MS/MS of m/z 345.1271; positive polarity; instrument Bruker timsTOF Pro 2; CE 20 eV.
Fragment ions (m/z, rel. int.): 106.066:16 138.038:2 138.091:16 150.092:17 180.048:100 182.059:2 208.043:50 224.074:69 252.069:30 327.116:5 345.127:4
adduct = [M+H]+
formula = C18H20N2O3S
smiles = COc1ccc(C)cc1NC(=O)CSCC(=O)Nc1ccccc1
name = N-(2-methoxy-5-methylphenyl)-2-{[(phenylcarbamoyl)methyl]sulfanyl}acetamide
